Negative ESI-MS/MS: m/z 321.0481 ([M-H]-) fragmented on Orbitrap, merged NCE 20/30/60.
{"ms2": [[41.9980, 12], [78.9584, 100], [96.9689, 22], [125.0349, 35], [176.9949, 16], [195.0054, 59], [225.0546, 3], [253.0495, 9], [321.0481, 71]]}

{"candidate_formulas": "C12H16ClFN2O3S (-0.1 ppm), C7H13F3N4O5S (-1.5 ppm), C12H18O6S2 (+2.8 ppm), C10H15N2O8P (-3.8 ppm), C14H17Cl2FO3 (+4.7 ppm); 49 CHNOPSFCl formulas within 5 ppm", "formula": "C10H15N2O8P", "diagnostic_ions": "96.9689 = dihydrogen phosphate, 78.9584 = metaphosphate, 41.9980 = cyanate", "class": "Pyrimidine nucleotides", "name": "5'-Thymidylic acid", "smiles": "Cc1cn(C2CC(O)C(COP(=O)(O)O)O2)c(=O)[nH]c1=O", "reported_from": "Homo sapiens, Escherichia coli"}
